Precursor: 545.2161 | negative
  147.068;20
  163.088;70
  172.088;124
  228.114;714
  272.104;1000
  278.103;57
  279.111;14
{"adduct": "[2M-H]-", "formula": "C14H15N3O3", "fragments": "272.104 C14H14N3O3-, 228.114 C13H14N3O-, 172.088 C10H10N3-", "smiles": "CCC(=O)Nc1cccc(-n2ncc(C(=O)O)c2C)c1", "instrument": "Bruker timsTOF Pro 2", "collision_energy": "stepped 20/40/60 eV", "ccs": "243.3"}
